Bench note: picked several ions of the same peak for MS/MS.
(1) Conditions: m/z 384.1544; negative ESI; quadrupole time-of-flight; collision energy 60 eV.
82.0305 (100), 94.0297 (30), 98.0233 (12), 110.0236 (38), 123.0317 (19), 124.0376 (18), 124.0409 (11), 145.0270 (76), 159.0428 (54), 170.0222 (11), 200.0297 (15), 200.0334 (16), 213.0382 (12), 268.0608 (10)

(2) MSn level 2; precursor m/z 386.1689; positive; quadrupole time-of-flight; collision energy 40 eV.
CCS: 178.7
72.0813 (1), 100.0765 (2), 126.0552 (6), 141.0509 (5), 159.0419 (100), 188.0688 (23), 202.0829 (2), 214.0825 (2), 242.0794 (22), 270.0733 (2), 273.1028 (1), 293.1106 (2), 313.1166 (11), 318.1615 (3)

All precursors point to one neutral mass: 385.1617 from 384.1544 as [M-H]-, 385.1616 from 386.1689 as [M+H]+.
1. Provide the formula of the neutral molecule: C18H22F3N3O3
2. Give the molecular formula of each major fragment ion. from the [M+H]+ precursor, 313.1166 C15H16F3N2O2+, 242.0794 C12H11F3NO+, 188.0688 C9H9F3N+, 159.0419 C8H6F3+, 126.0552 C6H8NO2+
3. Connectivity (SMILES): CC(NC(=O)C1CC(=O)N(Cc2cccc(C(F)(F)F)c2)C1)C(=O)N(C)C
